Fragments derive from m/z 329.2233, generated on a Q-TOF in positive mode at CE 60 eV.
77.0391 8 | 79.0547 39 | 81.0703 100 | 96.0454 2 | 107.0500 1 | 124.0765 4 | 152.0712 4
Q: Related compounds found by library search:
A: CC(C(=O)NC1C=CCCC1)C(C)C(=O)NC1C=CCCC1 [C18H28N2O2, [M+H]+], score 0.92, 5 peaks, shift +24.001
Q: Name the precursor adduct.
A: [M+H]+
Q: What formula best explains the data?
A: C20H28N2O2
Q: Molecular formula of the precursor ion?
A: C20H29N2O2+
Q: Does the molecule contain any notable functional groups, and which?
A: amide
Q: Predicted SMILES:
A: O=C(NC1C=CCCC1)C1CC=CCC1C(=O)NC1C=CCCC1
